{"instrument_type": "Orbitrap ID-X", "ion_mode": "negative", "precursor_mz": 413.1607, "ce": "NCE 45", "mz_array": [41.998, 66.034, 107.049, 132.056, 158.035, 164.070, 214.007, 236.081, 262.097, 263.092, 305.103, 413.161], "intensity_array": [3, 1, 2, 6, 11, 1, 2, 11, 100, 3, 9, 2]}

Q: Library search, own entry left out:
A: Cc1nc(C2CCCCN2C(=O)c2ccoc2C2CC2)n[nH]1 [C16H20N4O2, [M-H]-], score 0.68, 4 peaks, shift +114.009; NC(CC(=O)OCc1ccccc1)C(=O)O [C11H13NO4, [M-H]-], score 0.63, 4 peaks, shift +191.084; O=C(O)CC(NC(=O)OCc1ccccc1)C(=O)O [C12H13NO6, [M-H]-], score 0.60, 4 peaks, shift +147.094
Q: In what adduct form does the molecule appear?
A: [M-H]-
Q: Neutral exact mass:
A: 414.1692
Q: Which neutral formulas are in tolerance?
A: C17H32Cl2N2O5 (-2.1 ppm), C18H27ClN4O5 (+2.4 ppm), C16H23F5N4O3 (-2.5 ppm), C24H22N4O3 (-2.9 ppm); 72 CHNOPSFCl formulas within 5 ppm
Q: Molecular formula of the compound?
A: C24H22N4O3
Q: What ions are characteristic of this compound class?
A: 41.998 = cyanate
Q: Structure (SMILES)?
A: CC(NC(=O)OCc1ccccc1)c1ccc(C(=O)Nc2ccnc3[nH]ccc23)cc1
